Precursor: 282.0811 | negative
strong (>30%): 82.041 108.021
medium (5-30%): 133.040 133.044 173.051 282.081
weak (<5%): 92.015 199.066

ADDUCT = [M-H]-
FORMULA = C11H11F2N5O2
FRAGMENTS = 133.040 C7H5N2O-, 108.021 C4H2N3O-, 82.041 C3H4N3-
SMILES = O=C(Nc1cn[nH]c1)Nc1cccc(OCC(F)F)n1
INSTRUMENT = Bruker timsTOF Pro 2
COLLISION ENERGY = 20/40/60 eV combined
CCS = 165.8
